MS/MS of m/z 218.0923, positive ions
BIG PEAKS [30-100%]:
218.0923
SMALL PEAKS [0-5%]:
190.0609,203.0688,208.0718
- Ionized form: [M+H]+
- How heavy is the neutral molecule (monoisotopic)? 217.0851
- Possible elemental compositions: C11H11N3O2 (-0.5 ppm), C8H15ClF3N (+2.4 ppm), C6H12ClN7 (+3.5 ppm), C6H14F3N3S (-4.7 ppm)
- What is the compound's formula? C11H11N3O2
- Groups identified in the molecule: carboxylic acid; pyridine; pyrazole
- Translate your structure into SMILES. c1nn(C)c2nc(C3CC3)cc(C(=O)O)c12
- Compound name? 6-cyclopropyl-1-methyl-1H-pyrazolo[3,4-b]pyridine-4-carboxylic acid
- Instrument: Orbitrap ID-X
- Collision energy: 20% (normalized)
